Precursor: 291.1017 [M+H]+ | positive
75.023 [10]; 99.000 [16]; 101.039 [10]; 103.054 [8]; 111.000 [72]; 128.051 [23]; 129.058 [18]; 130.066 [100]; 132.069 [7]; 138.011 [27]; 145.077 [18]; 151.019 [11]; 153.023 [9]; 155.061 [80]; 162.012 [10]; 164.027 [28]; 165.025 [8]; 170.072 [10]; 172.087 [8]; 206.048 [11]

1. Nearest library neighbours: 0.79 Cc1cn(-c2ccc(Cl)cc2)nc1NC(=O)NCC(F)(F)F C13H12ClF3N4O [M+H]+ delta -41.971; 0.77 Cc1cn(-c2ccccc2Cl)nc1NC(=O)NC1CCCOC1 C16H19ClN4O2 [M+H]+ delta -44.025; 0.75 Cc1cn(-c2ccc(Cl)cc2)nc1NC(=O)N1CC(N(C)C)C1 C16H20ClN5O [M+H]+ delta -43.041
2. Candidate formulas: C10H16FN4O3P (+0.1 ppm), C17H16F2S (+1.2 ppm), C7H14F4N6S (+2.6 ppm), C14H15ClN4O (+3.4 ppm), C10H21F2O3PS (+9.4 ppm); 45 CHNOPSFCl formulas within 10 ppm
3. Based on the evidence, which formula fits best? C14H15ClN4O
4. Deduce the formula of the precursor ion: C14H16ClN4O+
5. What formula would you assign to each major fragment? 206.048 C10H9ClN3+; 172.087 C10H10N3+; 162.012 C9H5ClN+; 111.000 C6H4Cl+; 75.023 C6H3+
6. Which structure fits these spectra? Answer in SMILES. C=CCNC(=O)Nc1nn(-c2ccc(Cl)cc2)cc1C
7. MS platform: Bruker timsTOF Pro 2
8. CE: 60 eV
